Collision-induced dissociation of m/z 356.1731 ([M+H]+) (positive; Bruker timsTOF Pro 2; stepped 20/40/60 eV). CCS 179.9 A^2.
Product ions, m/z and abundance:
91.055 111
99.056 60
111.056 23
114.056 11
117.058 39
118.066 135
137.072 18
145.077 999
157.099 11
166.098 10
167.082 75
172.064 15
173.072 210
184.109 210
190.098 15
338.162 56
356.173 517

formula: C18H21N5O3
smiles: O1CC(NC(=O)Cc2nn(C)c3ccccc23)C(Oc2cnn(C)c2)C1
